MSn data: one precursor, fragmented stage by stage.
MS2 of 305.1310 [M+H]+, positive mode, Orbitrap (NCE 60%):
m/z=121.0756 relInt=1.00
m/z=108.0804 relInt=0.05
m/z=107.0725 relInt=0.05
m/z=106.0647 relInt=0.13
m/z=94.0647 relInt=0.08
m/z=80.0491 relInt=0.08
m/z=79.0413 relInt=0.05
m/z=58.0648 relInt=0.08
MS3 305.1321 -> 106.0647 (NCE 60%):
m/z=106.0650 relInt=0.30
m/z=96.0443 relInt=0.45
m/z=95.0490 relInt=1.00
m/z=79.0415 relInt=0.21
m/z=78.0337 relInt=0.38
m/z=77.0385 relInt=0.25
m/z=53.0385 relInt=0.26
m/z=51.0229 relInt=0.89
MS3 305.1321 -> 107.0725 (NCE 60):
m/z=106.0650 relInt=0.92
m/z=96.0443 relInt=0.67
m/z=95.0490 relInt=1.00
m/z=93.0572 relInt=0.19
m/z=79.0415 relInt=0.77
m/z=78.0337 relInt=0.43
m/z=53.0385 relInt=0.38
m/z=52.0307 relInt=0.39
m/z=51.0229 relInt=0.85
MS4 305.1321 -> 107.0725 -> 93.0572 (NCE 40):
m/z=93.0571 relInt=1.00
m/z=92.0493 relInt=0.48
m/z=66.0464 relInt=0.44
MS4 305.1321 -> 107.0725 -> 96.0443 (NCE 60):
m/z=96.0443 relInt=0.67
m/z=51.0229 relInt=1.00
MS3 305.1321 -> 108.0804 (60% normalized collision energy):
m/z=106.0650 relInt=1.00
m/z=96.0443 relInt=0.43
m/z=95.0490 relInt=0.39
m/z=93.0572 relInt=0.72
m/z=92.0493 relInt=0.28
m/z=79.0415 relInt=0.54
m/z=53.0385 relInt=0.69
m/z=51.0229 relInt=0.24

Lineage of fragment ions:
C16H21N2O2S+ -(C9H13NO2S)-> C7H8N+
C16H21N2O2S+ -(C9H12NO2S)-> C7H9N+ -(CH2)-> C6H7N+
C16H21N2O2S+ -(C9H11NO2S)-> C7H10N+
Which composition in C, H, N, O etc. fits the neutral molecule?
C16H20N2O2S
Structure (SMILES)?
Cc1ccc(C)c(S(=O)(=O)N(C)C(C)c2cccnc2)c1
